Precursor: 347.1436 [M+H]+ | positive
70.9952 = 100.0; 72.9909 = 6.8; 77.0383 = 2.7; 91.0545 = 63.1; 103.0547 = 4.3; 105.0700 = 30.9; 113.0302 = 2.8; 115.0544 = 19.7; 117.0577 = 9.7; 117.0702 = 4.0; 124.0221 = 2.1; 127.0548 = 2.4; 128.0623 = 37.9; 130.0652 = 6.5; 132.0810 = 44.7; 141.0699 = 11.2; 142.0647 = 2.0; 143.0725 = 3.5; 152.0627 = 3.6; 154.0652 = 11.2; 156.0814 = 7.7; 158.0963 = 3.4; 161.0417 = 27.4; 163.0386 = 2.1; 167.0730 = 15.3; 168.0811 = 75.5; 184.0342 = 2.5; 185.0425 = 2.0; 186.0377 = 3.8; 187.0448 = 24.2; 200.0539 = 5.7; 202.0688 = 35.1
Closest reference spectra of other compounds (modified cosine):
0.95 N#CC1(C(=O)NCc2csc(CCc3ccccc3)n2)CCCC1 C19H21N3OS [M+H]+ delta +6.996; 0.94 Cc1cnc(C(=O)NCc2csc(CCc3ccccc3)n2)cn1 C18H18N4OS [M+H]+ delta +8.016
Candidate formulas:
C18H22N2O3S (+3.5 ppm), C18H22F4S (-4.4 ppm), C19H23O4P (+8.5 ppm); 77 CHNOPSFCl formulas within 10 ppm
Which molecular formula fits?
C18H22N2O3S
Key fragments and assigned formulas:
202.0688 C12H12NS+; 200.0539 C12H10NS+; 187.0448 C11H9NS+; 186.0377 C11H8NS+; 105.0700 C8H9+; 103.0547 C8H7+; 91.0545 C7H7+; 72.9909 C2HO3+
SMILES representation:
COC(=O)C1CN(Cc2csc(CCc3ccccc3)n2)CCO1
Putative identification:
methyl 4-{[2-(2-phenylethyl)-1,3-thiazol-4-yl]methyl}morpholine-2-carboxylate
Instrument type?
Bruker timsTOF Pro 2
CE:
60 eV
CCS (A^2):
174.4
